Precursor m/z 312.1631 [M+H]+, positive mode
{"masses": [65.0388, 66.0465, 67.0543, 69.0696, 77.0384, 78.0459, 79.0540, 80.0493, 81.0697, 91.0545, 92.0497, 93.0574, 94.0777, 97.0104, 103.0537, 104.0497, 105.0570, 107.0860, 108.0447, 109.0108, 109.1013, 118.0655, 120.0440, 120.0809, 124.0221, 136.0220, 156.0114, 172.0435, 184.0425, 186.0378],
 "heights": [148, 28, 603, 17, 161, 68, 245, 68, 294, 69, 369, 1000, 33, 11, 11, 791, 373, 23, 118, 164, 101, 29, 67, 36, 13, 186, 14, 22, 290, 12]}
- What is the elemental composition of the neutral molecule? C16H25NO3S
- Structure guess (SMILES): O(C)CCC1(CNc2ccccc2S(C)(=O)=O)CCCC1
- Which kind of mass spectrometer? Bruker timsTOF Pro 2
- Which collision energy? 60 eV
- Collision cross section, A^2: 169.5
